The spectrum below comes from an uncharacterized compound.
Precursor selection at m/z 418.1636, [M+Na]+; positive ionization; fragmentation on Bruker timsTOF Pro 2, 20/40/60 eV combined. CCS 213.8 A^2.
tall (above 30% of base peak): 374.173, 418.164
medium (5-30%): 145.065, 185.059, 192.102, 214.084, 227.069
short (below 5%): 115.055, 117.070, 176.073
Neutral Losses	CO2 (carbon dioxide) to 374.173
Formula	C23H25NO5
Groups	carboxylic acid, amide, methoxy, benzene ring
Smiles	COc1cc2c(cc1OC)C(CC(=O)O)N(C(=O)c1ccc3c(c1)CCC3)CC2
